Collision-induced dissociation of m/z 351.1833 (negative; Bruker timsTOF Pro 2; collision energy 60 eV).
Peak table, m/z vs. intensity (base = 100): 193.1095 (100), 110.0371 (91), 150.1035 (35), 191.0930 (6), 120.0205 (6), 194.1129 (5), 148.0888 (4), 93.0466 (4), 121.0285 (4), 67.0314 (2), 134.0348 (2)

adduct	[M-H]-
precursor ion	C20H23N4O2-
formula	C20H24N4O2
groups	amide; benzene ring; piperidine; pyrazole
smiles	Cc1ccc(C=CCC(=O)N2CCCCC2c2[nH]ncc2C(N)=O)cc1
